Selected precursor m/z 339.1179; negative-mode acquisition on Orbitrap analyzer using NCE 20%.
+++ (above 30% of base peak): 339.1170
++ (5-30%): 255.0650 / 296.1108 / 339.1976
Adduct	[M-H]-
Formula	C14H15F3N6O
Neutral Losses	CHNO (isocyanic acid) to 296.1108
Smiles	C(N)CNc1ncc(C(N)=O)c(Nc2cccc(C(F)(F)F)c2)n1
Name	Syk Inhibitor II
